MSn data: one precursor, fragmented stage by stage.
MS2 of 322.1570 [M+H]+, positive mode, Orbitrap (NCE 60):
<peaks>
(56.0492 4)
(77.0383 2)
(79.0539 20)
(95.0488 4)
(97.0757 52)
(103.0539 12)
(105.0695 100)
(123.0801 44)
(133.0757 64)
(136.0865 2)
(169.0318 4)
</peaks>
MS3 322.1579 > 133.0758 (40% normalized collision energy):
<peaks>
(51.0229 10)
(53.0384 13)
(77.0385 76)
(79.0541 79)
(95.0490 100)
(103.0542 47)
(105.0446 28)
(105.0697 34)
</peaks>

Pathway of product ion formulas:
C16H24N3O2S+ -(C8H15NO2S)-> C8H9N2+
- Give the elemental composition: C16H23N3O2S
- Compound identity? N-[2-(3,5-Dimethyl-pyrazol-1-yl)-propyl]-3,4-dimethyl-benzenesulfonamide
- Inferred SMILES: c1(C)ccc(S(=O)(=O)NCC(C)n2nc(C)cc2C)cc1C
